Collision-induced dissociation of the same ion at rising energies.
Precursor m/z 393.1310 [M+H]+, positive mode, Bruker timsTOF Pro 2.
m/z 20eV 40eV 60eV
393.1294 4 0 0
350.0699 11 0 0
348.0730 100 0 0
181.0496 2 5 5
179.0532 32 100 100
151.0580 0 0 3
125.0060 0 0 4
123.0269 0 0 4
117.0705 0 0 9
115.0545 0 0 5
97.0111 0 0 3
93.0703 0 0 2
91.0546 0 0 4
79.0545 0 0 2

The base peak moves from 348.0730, C17H18NO3S2+, at the lowest energy to 179.0532, C10H11OS+, at the highest.
FRAGMENTS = 348.0730 C17H18NO3S2+; 179.0532 C10H11OS+
FORMULA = C19H24N2O3S2
SMILES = c1ccc(CNC(=O)c2cc3c(s2)CCCCC3)c(S(=O)(=O)N(C)C)c1
